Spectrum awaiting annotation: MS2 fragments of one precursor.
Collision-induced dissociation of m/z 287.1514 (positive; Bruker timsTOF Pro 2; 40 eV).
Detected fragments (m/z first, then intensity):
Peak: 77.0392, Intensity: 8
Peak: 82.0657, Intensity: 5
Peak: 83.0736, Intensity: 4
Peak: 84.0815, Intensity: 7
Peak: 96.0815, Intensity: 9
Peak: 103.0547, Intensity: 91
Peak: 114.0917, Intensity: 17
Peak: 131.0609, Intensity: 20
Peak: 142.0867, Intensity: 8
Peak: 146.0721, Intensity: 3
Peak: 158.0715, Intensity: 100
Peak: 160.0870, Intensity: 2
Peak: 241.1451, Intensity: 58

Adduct [M+H]+ -> M = 287.1514 - 1.0073 = 286.1441 Da
Entry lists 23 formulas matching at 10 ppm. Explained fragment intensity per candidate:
C13H23N2O3P -1.8 ppm, 64%
C15H18N4O2 +4.0 ppm, 100%
C10H16F2N8 -8.7 ppm, 67%
C8H15FN10O +9.4 ppm, 82%
m/z 241.1451 cannot arise from C8H15FN10O, but from C15H18N4O2 it is readily C14H17N4+.
Fragment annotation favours C15H18N4O2, with a +4.0 ppm error and RDBE of 9.
Interpretation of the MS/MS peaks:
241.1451 C14H17N4+, loss of formic acid (or H2O + CO) (CH2O2)
158.0715 C9H8N3+, loss of C6H11NO2
142.0867 C7H12NO2+, loss of C8H7N3
114.0917 C6H12NO+, loss of C9H7N3O
96.0815 C6H10N+, loss of C9H9N3O2
84.0815 C5H10N+, loss of C10H9N3O2
77.0392 C6H5+, loss of C9H14N4O2; phenyl
These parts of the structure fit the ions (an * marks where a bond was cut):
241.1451 *C1(C)CCCN1Cc1ncn(-c2ccccc2)n1
158.0715 *Cc1ncn(-c2ccccc2)n1
142.0867 *CN1CCCC1(C)C(=O)O
114.0917 *C(=O)C1(C)CCCN1*
It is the C15H18N4O2 compound drawn as CC1(C(=O)O)CCCN1Cc1ncn(-c2ccccc2)n1.
